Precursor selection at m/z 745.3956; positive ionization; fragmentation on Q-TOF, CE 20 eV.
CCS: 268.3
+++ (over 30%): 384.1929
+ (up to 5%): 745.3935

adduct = [2M+Na]+
formula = C16H31N3O4S
fragments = 384.1929 C16H31N3NaO4S+
rdbe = 3
